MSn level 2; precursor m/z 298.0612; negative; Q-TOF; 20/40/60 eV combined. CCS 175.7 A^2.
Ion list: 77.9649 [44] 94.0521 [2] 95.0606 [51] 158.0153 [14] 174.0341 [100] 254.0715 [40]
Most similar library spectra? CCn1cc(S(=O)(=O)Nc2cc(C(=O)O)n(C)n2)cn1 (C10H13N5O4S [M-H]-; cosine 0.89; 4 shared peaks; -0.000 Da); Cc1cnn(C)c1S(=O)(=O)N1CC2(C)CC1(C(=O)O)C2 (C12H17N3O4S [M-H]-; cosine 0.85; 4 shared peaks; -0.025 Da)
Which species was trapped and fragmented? [M-H]-
Formula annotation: C10H13N5O4S
Annotate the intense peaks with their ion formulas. 254.0715 C9H12N5O2S-; 174.0341 C5H8N3O2S-; 95.0606 C5H7N2-; 77.9649 NO2S-
Precursor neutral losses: CO2 (carbon dioxide) to 254.0715
What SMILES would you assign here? Cc1n[nH]c(C)c1S(=O)(=O)Nc1cc(C(=O)O)n(C)n1
